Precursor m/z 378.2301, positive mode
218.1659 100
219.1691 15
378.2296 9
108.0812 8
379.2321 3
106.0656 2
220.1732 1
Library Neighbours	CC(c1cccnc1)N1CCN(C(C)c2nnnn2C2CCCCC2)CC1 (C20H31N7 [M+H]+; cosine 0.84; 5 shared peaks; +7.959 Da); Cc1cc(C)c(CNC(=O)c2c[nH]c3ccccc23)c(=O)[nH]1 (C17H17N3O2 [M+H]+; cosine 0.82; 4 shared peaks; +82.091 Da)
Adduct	[M+H]+
Formula	C22H27N5O
Precursor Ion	C22H28N5O+
Smiles	Cc1ccc(-c2noc(C(C)N3CCN(Cc4cccnc4C)CC3)n2)cc1
Name	1-{1-[3-(4-methylphenyl)-1,2,4-oxadiazol-5-yl]ethyl}-4-[(2-methylpyridin-3-yl)methyl]piperazine
Instrument	Bruker timsTOF Pro 2
Collision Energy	20 eV
Ccs	197.0
